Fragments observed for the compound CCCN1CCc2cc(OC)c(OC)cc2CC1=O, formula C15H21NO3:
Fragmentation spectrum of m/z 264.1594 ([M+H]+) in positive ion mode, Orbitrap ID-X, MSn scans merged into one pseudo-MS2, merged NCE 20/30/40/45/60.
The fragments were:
44.0495 Th, 4 C2H6N+ / 72.0806 Th, 50 C4H10N+ / 91.0541 Th, 10 C7H7+ / 103.0541 Th, 6 C8H7+ / 107.0490 Th, 4 C7H7O+ / 121.0647 Th, 10 C8H9O+ / 131.0490 Th, 5 C9H7O+ / 146.0726 Th, 11 C10H10O+ / 149.0595 Th, 5 C9H9O2+ / 162.0676 Th, 5 C10H10O2+ / 164.0831 Th, 9 C10H12O2+ / 165.0910 Th, 26 C10H13O2+ / 177.0910 Th, 20 C11H13O2+ / 179.1066 Th, 10 C11H15O2+ / 236.1644 Th, 22 C14H22NO2+ / 264.1592 Th, 100 C15H22NO3+
